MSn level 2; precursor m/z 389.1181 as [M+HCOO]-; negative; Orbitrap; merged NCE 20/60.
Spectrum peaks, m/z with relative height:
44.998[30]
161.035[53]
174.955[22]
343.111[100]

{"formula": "C18H20N2O3S", "rdbe": "10", "smiles": "CN1C(=O)C(C)(C)COc2ccc(NC(=O)Cc3cccs3)cc21"}
